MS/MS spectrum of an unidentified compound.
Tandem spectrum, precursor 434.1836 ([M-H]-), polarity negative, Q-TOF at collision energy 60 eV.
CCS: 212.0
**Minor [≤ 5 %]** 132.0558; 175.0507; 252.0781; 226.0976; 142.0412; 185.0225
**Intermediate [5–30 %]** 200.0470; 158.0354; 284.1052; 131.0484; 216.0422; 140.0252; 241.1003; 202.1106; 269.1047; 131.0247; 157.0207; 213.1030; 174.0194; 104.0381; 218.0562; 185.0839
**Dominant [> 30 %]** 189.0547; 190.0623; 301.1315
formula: C23H25N5O4
name: methyl 5-{1-[(benzylcarbamoyl)amino]cyclopentaneamido}-1H-indazole-3-carboxylate
smiles: COC(=O)c1n[nH]c2ccc(NC(=O)C3(NC(=O)NCc4ccccc4)CCCC3)cc12
